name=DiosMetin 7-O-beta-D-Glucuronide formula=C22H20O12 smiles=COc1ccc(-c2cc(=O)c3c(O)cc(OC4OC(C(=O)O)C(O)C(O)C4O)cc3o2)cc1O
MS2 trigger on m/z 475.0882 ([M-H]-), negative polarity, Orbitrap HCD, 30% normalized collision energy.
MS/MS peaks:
n;m/z;intensity %
1;299.055;100
2;113.024;48
3;85.029;20
4;284.032;12
5;59.013;9
6;99.008;8
7;95.013;7
8;175.024;6
9;71.013;6
10;103.003;4
11;75.008;4
12;117.019;3
13;129.019;3
14;115.003;3
